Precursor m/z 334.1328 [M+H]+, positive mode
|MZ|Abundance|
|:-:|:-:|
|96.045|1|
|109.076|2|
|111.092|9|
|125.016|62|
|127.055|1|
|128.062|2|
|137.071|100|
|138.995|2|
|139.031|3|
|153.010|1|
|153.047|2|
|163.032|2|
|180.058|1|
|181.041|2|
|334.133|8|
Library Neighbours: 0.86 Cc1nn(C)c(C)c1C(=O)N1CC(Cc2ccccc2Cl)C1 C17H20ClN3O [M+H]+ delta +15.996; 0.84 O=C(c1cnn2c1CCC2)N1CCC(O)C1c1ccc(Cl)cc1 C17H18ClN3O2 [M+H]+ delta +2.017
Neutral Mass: 333.1244
Candidate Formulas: C12H23ClF3N3S (+0.6 ppm), C15H19N5O2S (-1.3 ppm), C9H18F3N5O5 (-1.4 ppm), C17H20ClN3O2 (+3.4 ppm), C13H18F3N5S (+6.1 ppm); 55 CHNOPSFCl formulas within 10 ppm
Formula: C17H20ClN3O2
Precursor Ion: C17H21ClN3O2+
Diagnostic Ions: 125.016 = chlorobenzyl
Smiles: Cc1nn(C)c(C)c1C(=O)N1CCC(O)C1c1ccc(Cl)cc1
Instrument: Bruker timsTOF Pro 2
Collision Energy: 40 eV
